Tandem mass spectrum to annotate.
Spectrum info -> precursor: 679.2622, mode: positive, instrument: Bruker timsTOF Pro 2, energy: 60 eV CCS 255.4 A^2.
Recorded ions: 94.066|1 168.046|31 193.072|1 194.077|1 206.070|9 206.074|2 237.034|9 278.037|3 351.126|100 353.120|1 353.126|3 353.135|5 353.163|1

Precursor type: [2M+Na]+. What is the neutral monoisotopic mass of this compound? 328.1358. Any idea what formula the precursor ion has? C34H40N8NaO2S2+. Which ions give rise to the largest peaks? 351.126 C17H20N4NaOS+; 206.070 C11H9N3Na+; 168.046 C6H11NNaOS+. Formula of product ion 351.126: C17H20N4NaOS+. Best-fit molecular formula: C17H20N4OS. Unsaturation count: 10. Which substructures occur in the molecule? amide; thioether; benzene ring; pyridine. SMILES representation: n1nc(SCC(=O)NC(C)CC)n2c1cc(C)c1ccccc12.
